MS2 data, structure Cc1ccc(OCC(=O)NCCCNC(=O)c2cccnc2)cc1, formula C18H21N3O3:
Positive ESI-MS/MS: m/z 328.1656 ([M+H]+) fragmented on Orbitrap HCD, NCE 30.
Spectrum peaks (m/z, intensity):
medium, 5-30% | 98.084 [C5H10N2+] 99.068 [C5H9NO+] 121.065 [C8H9O+] 328.166 [C18H22N3O3+]
strong, >30% | 106.029 [C6H4NO+] 163.087 [C9H11N2O+] 205.134 [C12H17N2O+] 206.118 [C12H16NO2+]
